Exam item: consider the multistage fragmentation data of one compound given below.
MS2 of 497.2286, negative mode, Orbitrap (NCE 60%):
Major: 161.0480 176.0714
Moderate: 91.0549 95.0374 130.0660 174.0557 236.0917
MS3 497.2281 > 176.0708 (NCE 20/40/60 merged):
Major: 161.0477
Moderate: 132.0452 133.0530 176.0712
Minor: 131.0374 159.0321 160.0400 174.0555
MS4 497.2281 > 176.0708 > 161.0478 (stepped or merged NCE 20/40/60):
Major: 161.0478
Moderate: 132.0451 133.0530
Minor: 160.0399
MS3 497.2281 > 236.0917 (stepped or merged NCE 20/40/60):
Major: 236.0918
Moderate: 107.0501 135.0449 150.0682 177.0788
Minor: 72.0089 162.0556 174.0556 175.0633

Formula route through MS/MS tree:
C27H33N2O7- -(C17H23NO5)-> C10H10NO2- -(CH3)-> C9H7NO2-
C27H33N2O7- -(C15H19NO3)-> C12H14NO4-
Give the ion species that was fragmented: [M-H]-. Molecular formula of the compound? C27H34N2O7. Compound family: Organic acids and derivatives > Carboxylic acids and derivatives > Amino acids, peptides, and analogues. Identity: Moexipril. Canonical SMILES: c1c2c(cc(OC)c1OC)CN(C(=O)C(C)NC(CCc1ccccc1)C(=O)OCC)C(C(=O)O)C2.
